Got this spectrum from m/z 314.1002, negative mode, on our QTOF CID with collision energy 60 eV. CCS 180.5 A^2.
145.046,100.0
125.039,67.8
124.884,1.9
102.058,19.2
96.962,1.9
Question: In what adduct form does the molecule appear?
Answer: [M-H]-
Question: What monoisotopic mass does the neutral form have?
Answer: 315.1082
Question: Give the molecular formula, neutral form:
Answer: C15H16F3NO3
Question: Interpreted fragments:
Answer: 145.046 C10H6F-; 125.039 C10H5-; 102.058 C4H8NO2-
Question: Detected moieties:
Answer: carboxylic acid, amide, benzene ring, trifluoromethyl
Question: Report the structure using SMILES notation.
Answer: CC(CNC(=O)C1CC1c1ccc(C(F)(F)F)cc1)C(=O)O
